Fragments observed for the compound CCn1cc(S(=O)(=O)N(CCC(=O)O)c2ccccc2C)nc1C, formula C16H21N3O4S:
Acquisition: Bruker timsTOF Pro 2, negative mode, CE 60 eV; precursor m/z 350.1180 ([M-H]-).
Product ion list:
>30% | 109.0773
5-30% | 80.0373 / 81.0456 / 96.0325 / 143.9999 / 173.0392
<5% | 105.0578 / 184.0866 / 198.1052 / 278.0978
